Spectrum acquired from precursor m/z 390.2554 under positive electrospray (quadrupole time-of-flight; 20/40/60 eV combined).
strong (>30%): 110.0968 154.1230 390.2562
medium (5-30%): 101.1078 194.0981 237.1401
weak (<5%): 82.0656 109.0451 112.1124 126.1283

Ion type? [M+H]+
Which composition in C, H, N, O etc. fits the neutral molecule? C22H32FN3O2
Report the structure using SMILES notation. CC(CC(=O)N1CCCN(C(=O)Cc2cccc(F)c2)CC1)C1CCCNC1
